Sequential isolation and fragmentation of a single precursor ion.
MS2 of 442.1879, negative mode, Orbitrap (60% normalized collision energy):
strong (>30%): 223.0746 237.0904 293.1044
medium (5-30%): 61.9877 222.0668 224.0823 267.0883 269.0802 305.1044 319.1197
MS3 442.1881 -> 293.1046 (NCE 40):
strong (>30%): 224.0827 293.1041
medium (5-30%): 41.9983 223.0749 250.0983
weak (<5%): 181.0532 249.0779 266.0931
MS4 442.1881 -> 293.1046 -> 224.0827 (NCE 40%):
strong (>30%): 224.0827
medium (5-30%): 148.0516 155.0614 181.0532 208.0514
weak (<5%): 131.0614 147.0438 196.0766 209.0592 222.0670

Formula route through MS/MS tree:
C25H24N5O3- -(C9H11NO)-> C16H13N4O2- -(C3H3NO)-> C13H10N3O-
ADDUCT	[M-H]-
FORMULA	C25H25N5O3
SMILES	c1ccc(N2CCN(C(=O)c3c[nH]c4c(c(C)nn4-c4ccccc4)c3=O)CC2)c(OC)c1
